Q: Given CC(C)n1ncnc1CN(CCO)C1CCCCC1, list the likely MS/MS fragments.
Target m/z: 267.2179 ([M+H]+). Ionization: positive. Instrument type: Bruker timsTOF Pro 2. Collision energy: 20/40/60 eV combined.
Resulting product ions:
70.0410 = 2
74.0610 = 12
83.0864 = 5
112.0875 = 4
156.1392 = 100
267.2187 = 6
Collision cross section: 166.1
